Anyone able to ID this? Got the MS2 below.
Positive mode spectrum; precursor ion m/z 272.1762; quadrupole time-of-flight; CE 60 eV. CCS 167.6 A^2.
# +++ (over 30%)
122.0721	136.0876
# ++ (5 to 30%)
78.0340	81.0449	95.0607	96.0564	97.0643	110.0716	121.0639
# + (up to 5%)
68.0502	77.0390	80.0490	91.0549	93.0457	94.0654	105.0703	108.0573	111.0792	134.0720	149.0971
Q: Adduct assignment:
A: [M+H]+
Q: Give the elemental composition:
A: C16H21N3O
Q: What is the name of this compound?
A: 4-cyclopropyl-3-methyl-5-[(2,3,6-trimethylphenoxy)methyl]-4H-1,2,4-triazole
Q: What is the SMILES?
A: Cc1ccc(C)c(OCc2nnc(C)n2C2CC2)c1C
